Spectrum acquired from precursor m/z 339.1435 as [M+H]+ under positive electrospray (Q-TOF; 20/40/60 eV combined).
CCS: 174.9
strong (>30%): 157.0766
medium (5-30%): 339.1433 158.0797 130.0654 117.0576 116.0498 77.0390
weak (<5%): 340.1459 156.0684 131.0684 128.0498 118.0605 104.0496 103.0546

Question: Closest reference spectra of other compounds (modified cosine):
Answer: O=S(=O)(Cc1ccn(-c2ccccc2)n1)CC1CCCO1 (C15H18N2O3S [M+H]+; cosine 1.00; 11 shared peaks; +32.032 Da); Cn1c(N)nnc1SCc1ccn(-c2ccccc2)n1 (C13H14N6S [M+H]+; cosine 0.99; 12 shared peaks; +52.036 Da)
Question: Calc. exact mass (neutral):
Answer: 338.1354
Question: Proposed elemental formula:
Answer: C16H17F3N4O
Question: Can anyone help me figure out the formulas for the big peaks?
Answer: 157.0766 C10H9N2+, 77.0390 C6H5+
Question: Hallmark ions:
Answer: 77.0390 = phenyl
Question: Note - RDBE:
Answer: 9
Question: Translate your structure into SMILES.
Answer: C1(C(N)=O)CN(Cc2ccn(-c3ccccc3)n2)CC1C(F)(F)F
